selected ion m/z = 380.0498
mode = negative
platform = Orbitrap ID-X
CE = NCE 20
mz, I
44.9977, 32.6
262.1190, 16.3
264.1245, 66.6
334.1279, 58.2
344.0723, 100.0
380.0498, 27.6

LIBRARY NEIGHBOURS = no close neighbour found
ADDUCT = [M+Cl]-
NEUTRAL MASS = 345.0802
CANDIDATE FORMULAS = C12H14F2N5O3P (+0.5 ppm), C15H20ClNO4S (+0.7 ppm), C14H18ClFN3O2P (-1.5 ppm), C12H21ClFNO5S (-2.6 ppm), C15H13FN5O2P (+3.8 ppm); 43 CHNOPSFCl formulas within 5 ppm
FORMULA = C15H20ClNO4S
SMILES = Cc1ccc(Cl)c(OC(C)C(=O)NC2CCS(=O)(=O)CC2)c1
